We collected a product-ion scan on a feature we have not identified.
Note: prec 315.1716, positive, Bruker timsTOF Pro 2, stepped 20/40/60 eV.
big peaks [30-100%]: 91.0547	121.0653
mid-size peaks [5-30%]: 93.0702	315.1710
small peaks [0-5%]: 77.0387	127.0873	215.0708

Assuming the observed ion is [M+H]+, M is 315.1716 - 1.0073 = 314.1643 Da.
We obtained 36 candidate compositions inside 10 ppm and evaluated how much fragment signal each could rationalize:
C11H22N8OS +1.9 ppm, 100%
C18H22N2O3 +4.1 ppm, 100%
C13H23ClN6O +6.8 ppm, 100%
Equal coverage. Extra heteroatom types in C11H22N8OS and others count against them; C18H22N2O3 stands (+4.1 ppm, RDBE 9).
What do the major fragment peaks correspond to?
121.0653 C8H9O+, loss of C10H14N2O2
93.0702 C7H9+, loss of C11H14N2O3
91.0547 C7H7+, loss of C11H16N2O3; benzyl/tropylium
Pieces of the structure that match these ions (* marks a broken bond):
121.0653 *Cc1ccccc1OC
93.0702 *Cc1ccccc1*
91.0547 *Cc1ccccc1*
Final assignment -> 1-(furan-2-carbonyl)-N-[(2-methoxyphenyl)methyl]piperidin-4-amine, C18H22N2O3, c1cccc(OC)c1CNC1CCN(C(=O)c2ccco2)CC1
